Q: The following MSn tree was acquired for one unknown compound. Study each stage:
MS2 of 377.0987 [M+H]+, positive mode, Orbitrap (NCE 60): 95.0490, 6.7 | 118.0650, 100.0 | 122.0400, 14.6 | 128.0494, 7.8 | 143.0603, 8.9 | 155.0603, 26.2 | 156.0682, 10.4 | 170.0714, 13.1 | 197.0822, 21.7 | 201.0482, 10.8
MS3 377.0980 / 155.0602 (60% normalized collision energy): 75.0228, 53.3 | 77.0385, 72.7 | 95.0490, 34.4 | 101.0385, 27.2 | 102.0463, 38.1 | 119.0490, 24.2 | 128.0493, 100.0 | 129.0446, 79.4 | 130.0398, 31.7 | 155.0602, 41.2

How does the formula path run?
C19H14FN6S+, minus C9H7FN4S gives C10H7N2+
Neutral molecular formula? C19H13FN6S
Any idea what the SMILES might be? Cc1c(-c2nn3c(-c4cccc(F)c4)nnc3s2)cnn1-c1ccccc1
